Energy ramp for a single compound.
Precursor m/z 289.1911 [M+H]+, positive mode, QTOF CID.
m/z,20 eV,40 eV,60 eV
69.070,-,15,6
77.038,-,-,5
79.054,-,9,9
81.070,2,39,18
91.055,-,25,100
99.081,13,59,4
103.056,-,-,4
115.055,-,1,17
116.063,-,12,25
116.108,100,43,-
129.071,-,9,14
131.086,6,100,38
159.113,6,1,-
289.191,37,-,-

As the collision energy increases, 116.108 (C6H14NO+) gives way to 91.055 (C7H7+) as the dominant ion.
Question: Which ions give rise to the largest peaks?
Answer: 131.086 C10H11+, 129.071 C10H9+, 116.108 C6H14NO+, 116.063 C9H8+, 115.055 C9H7+, 99.081 C6H11O+, 91.055 C7H7+, 81.070 C6H9+
Question: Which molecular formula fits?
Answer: C17H24N2O2
Question: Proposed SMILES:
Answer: CC(NC(=O)NC1(C)Cc2ccccc2C1)C1CCOC1
